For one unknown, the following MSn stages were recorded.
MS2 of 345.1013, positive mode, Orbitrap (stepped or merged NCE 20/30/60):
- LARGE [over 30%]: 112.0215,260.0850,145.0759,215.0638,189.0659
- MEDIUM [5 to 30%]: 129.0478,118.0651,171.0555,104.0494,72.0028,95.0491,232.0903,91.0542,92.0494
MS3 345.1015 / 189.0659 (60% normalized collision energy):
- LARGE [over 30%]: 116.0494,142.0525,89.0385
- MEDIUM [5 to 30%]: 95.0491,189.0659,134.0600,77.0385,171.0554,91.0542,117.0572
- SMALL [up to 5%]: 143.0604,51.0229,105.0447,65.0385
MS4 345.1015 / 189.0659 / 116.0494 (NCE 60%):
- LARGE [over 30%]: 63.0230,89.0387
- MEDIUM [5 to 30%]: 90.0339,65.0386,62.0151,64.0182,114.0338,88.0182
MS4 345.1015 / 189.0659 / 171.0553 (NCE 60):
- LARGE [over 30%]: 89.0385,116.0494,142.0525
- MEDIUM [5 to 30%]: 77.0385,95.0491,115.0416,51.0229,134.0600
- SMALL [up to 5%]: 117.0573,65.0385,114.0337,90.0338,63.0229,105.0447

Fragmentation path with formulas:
C16H17N4O3S+, minus C6H8N2OS gives C10H9N2O2+, minus C2H3NO2 gives C8H6N+
C16H17N4O3S+, minus C6H8N2OS gives C10H9N2O2+, minus H2O gives C10H7N2O+
Anyone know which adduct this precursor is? [M+H]+. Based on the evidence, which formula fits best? C16H16N4O3S. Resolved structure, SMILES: Cc1csc(CNC(=O)C2CC(C(=O)O)=NN2c2ccccc2)n1.
